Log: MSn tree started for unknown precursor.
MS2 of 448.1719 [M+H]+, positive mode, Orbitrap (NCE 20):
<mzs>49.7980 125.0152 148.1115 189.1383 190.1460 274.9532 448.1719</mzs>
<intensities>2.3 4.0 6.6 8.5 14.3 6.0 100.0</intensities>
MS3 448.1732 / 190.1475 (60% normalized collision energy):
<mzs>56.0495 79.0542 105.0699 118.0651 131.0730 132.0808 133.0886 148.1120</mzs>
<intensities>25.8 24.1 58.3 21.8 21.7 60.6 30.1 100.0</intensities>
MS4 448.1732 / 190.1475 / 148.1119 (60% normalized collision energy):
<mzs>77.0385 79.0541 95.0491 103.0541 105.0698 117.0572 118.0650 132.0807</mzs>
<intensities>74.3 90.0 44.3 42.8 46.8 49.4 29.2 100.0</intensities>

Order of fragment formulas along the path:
C22H30N3O3S2+, minus C10H12NO3S2 gives C12H18N2+, minus C2H4N gives C10H14N+
Formula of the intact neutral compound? C22H29N3O3S2. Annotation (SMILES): CCC(=O)N1CCc2sc(S(=O)(=O)N3CCN(c4cc(C)ccc4C)CC3)cc2C1. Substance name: 1-(2-{[4-(2,5-DIMETHYLPHENYL)PIPERAZIN-1-YL]SULFONYL}-4H,5H,6H,7H-THIENO[3,2-C]PYRIDIN-5-YL)PROPAN-1-ONE.
